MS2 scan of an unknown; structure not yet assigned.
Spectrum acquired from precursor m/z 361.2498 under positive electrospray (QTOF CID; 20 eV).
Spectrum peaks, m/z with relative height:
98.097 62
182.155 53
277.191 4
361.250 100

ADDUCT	[M+H]+
FORMULA	C21H32N2O3
GROUPS	amide; aniline nitrogen; benzene ring; piperidine
SMILES	CC(C)CC(=O)N1CCC(CNc2ccccc2OC2CCOC2)CC1
NAME	3-methyl-1-[4-({[2-(oxolan-3-yloxy)phenyl]amino}methyl)piperidin-1-yl]butan-1-one
